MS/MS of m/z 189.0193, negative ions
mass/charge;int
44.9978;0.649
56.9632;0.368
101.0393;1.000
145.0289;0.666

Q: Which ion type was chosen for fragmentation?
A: [M-H]-
Q: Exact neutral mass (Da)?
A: 190.0266
Q: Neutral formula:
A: C10H6O4
Q: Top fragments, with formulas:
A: 145.0289 C9H5O2-, 101.0393 C8H5-, 44.9978 CHO2-
Q: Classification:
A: Benzopyrans / 1-benzopyrans
Q: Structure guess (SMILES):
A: O=C(O)c1cc(=O)c2ccccc2o1
Q: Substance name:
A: chromocarb
Q: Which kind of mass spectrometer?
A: Orbitrap ID-X
Q: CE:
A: NCE 60
